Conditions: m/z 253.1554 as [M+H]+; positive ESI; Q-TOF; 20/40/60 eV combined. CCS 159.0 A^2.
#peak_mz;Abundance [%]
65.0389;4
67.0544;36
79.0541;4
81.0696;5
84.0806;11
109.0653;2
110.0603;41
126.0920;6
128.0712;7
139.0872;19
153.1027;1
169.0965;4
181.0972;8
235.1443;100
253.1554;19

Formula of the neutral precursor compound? C13H20N2O3. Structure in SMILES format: O=C(O)C(CNC(=O)N1CC2CC1C2)C1CCC1.
